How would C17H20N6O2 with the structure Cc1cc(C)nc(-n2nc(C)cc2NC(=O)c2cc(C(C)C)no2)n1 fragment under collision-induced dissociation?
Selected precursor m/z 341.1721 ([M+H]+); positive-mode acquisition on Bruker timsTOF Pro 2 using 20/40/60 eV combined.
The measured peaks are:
**moderate [5 to 30%]** 230.1045 [C11H12N5O+],110.0605 [C6H8NO+],125.0715 [C6H9N2O+],217.1094 [C11H13N4O+],68.0132 [C3H2NO+],123.0793,107.0608 [C6H7N2+],299.1254 [C14H15N6O2+]
**major [over 30%]** 341.1728 [C17H21N6O2+],204.1252 [C10H14N5+]
Collision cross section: 184.8
